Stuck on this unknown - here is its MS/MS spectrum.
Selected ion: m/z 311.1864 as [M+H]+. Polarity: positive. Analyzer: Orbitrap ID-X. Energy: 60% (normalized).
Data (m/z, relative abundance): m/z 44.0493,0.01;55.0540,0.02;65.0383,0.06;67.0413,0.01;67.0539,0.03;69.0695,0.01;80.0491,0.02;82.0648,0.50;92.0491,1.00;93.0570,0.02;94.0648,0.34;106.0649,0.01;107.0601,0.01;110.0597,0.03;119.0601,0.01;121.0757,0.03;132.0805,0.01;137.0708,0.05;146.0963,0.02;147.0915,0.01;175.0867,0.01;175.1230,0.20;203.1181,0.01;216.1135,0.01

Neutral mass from [M+H]+: 311.1864 - 1.0073 = 310.1791 Da.
Q: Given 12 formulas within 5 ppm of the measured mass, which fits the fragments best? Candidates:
C18H22N4O -0.8 ppm, 100%
C11H19FN10 +4.2 ppm, 95%
C15H23FN4O2 -4.5 ppm, 100%
Fragment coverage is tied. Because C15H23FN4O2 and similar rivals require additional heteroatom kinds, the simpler C18H22N4O is chosen (-0.8 ppm; RDBE 10).
Assigned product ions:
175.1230 C11H15N2+, loss of C7H8N2O
137.0708 C7H9N2O+, loss of C11H14N2
121.0757 C7H9N2+, loss of C11H14N2O
94.0648 C6H8N+, loss of C12H15N3O
92.0491 C6H6N+, loss of C12H17N3O
82.0648 C5H8N+, loss of C13H15N3O
65.0383 C5H5+, loss of C13H18N4O
Conclusion: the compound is c1(C2CC2)ccc(=O)n(C2CCN(Cc3cccnc3)CC2)n1, formula C18H22N4O.
